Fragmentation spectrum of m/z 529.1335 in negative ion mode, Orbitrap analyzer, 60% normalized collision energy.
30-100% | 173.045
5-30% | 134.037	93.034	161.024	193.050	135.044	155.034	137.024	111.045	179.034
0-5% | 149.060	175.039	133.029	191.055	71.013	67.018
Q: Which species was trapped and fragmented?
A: [M-H]-
Q: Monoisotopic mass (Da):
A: 530.1424
Q: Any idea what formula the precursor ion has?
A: C26H25O12-
Q: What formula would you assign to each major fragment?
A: 193.050 C10H9O4-; 173.045 C7H9O5-; 161.024 C9H5O3-; 155.034 C7H7O4-; 137.024 C7H5O3-; 135.044 C8H7O2-; 134.037 C8H6O2-; 93.034 C6H5O-
Q: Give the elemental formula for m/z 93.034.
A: C6H5O-
Q: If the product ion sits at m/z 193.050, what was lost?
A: C16H16O8
Q: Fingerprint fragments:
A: 179.034 = caffeate
Q: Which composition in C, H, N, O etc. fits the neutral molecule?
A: C26H26O12
Q: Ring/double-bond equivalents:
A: 14
Q: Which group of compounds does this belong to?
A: Organic oxygen compounds / Organooxygen compounds
Q: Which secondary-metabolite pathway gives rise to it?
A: Shikimates and Phenylpropanoids / Phenylpropanoids (C6-C3) / Cinnamic acids and derivatives
Q: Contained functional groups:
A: carboxylic acid, ester, phenol, alcohol, methoxy, benzene ring
Q: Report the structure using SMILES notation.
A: COc1cc(C=CC(=O)OC2CC(O)(C(=O)O)CC(O)C2OC(=O)C=Cc2ccc(O)c(O)c2)ccc1O
Q: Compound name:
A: 4-Caffeoyl-5-feruloylquinic acid
Q: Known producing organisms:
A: Coffea canephora
